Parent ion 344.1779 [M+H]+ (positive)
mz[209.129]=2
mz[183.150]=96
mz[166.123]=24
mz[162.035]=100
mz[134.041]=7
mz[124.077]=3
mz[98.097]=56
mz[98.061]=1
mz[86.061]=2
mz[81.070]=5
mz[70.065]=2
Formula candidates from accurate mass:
C14H25F4N3S (+0.3 ppm), C12H22FN9S (+1.0 ppm), C19H22FN3O2 (+3.0 ppm), C12H19F2N9O (+7.5 ppm), C24H22FN (-8.8 ppm); 43 CHNOPSFCl formulas within 10 ppm
What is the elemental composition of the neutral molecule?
C19H22FN3O2
Propose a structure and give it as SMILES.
O=C(c1c[nH]c2cccc(F)c12)N1CCCC(N2CCCC2=O)CC1
MS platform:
Bruker timsTOF Pro 2
Collision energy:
40 eV
Collision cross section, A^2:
177.1
